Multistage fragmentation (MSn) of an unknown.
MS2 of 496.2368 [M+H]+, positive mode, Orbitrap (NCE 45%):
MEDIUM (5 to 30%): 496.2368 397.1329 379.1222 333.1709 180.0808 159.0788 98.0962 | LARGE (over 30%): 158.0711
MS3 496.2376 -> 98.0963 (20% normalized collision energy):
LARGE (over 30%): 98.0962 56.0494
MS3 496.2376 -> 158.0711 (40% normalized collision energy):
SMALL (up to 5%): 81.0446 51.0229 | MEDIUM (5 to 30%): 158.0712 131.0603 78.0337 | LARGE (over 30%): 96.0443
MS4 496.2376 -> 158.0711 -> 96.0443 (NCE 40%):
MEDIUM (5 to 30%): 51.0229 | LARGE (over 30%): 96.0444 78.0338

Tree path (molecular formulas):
C26H34N5O3S+ -(C20H22N4O3S)-> C6H12N+
C26H34N5O3S+ -(C17H26N2O3S)-> C9H8N3+
Formula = C26H33N5O3S
Smiles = CC1CCN(S(=O)(=O)c2ccc3c(ccn3CCC(=O)N3CCN(c4ccccn4)CC3)c2)CC1
Name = 3-{5-[(4-METHYLPIPERIDIN-1-YL)SULFONYL]-1H-INDOL-1-YL}-1-[4-(PYRIDIN-2-YL)PIPERAZIN-1-YL]PROPAN-1-ONE
